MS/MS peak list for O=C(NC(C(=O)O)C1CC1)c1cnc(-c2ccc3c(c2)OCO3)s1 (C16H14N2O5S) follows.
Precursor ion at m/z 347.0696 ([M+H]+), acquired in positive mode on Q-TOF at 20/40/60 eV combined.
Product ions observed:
strong (>30%): 301.065 347.071
medium (5-30%): 115.055 116.063 148.022 153.029 176.017 206.028
